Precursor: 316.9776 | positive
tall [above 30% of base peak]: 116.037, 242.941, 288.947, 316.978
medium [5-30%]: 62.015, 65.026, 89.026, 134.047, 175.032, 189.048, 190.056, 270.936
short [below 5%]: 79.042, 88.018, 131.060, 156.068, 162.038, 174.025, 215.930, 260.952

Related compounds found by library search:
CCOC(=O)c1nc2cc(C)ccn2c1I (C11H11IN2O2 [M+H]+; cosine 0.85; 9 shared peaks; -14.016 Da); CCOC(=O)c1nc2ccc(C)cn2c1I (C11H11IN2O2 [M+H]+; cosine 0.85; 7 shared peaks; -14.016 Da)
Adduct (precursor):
[M+H]+
Uncharged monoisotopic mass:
315.9709
MolecularFormula:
C10H9IN2O2
PRECURSOR_FORMULA:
C10H10IN2O2+
Identify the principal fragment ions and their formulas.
288.947 C8H6IN2O2+; 242.941 C7H4IN2+; 116.037 C7H4N2+
Proposed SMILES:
CCOC(=O)c1cccn2c(I)cnc12
Name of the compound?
ethyl 3-iodoimidazo[1,2-a]pyridine-8-carboxylate
Which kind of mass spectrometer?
Orbitrap ID-X, MSn scans merged into one pseudo-MS2
CE:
NCE 20/30/40/60 merged
